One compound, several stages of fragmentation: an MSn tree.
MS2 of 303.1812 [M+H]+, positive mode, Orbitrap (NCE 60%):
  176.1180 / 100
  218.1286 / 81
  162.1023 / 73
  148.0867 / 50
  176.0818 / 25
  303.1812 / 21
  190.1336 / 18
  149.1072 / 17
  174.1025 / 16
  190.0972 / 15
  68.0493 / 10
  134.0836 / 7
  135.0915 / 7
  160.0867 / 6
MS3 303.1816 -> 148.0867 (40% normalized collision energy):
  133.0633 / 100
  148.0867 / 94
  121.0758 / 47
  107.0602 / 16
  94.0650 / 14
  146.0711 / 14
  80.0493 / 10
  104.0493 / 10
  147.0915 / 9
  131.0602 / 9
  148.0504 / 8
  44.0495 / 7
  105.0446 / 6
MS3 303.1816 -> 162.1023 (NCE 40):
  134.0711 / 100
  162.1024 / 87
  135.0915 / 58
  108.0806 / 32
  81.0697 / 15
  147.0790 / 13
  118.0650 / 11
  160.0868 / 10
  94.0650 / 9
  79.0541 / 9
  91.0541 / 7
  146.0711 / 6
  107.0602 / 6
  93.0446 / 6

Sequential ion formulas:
C16H23N4O2+ -(C8H13NO2)-> C8H10N3+
C16H23N4O2+ -(C7H11NO2)-> C9H12N3+
Formula: C16H22N4O2
Smiles: O=C(NC1CC1)C1CN(c2ncnc3c2CCCC3)CCO1
